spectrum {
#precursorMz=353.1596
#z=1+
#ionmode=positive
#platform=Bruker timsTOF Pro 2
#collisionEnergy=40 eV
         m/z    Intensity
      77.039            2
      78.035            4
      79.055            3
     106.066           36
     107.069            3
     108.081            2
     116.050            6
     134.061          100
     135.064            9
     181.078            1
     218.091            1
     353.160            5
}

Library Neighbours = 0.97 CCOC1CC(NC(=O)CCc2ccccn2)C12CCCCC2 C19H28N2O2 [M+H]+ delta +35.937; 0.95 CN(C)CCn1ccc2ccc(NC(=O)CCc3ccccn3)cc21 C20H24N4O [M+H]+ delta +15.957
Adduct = [M+H]+
Formula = C17H19F3N4O
Precursor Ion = C17H20F3N4O+
Name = 3-ethyl-4-{3-[5-(trifluoromethyl)-1H-imidazol-2-yl]piperidine-1-carbonyl}pyridine
Smiles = C1C(c2ncc(C(F)(F)F)[nH]2)CCCN1C(=O)c1ccncc1CC
